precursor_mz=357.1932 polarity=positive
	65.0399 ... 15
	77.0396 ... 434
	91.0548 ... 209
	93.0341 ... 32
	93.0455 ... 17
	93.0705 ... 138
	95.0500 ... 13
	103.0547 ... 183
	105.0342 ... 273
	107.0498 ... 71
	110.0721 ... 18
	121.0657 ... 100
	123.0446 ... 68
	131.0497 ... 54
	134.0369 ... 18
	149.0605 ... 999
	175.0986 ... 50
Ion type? [M+H]+
Monoisotopic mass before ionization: 356.1848
Candidate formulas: C12H24N10OS (+1.1 ppm), C19H24N4O3 (+3.0 ppm), C11H29ClN8OS (-4.0 ppm), C13H29ClN4O5 (+9.2 ppm); 50 CHNOPSFCl formulas within 10 ppm
Identify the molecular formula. C19H24N4O3
Fragment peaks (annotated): 149.0605 C9H9O2+; 121.0657 C8H9O+; 107.0498 C7H7O+; 105.0342 C7H5O+; 103.0547 C8H7+; 93.0705 C7H9+; 91.0548 C7H7+; 77.0396 C6H5+
Key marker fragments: 91.0548 = benzyl/tropylium; 77.0396 = phenyl
Structural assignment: COC1CC(c2nc(C3CC3)n[nH]2)N(Cc2cccc3c2OCCO3)C1
Instrument: Bruker timsTOF Pro 2
CE: 60 eV
CCS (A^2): 181.3
